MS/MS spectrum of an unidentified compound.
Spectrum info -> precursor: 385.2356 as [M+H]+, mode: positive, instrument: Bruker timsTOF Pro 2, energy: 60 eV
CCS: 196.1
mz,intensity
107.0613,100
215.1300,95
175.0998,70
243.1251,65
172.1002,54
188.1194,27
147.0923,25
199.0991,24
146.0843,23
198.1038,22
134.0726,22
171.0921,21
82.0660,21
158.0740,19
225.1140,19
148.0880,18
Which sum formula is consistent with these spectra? C20H28N6O2
Structure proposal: c1(C(=O)N2CCCC(CC(N)=O)C2)cn(-c2nc(C)cc(C)n2)nc1C(C)C
